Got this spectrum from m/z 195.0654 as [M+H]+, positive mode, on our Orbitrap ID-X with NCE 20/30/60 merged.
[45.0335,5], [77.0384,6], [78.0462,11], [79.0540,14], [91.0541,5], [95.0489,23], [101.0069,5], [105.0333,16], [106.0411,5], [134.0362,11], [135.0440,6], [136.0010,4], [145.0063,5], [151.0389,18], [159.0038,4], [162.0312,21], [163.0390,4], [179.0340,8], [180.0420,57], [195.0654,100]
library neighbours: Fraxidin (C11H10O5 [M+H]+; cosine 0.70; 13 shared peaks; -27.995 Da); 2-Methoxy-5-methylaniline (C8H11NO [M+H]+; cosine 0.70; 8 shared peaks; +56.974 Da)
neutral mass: 194.0579
formula: C10H10O4
diagnostic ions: 135.0440 = methylenedioxybenzyl or methoxybenzoyl; 105.0333 = benzoyl; 91.0541 = benzyl/tropylium; 77.0384 = phenyl
class: Isocoumarans / Isobenzofuranones
name: Meconin
smiles: c1(OC)c(OC)ccc2c1C(=O)OC2
